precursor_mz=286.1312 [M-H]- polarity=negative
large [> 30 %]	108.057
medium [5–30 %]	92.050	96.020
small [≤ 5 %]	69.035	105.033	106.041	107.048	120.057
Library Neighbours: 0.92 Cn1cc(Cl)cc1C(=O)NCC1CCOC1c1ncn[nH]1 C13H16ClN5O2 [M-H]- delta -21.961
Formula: C14H17N5O2
Precursor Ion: C14H16N5O2-
Fragments: 108.057 C5H6N3-, 96.020 C3H2N3O-, 92.050 C6H6N-
Smiles: Cc1ncccc1C(=O)NCC1CCOC1c1ncn[nH]1
Instrument: Bruker timsTOF Pro 2
Collision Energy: 60 eV
Ccs: 166.7
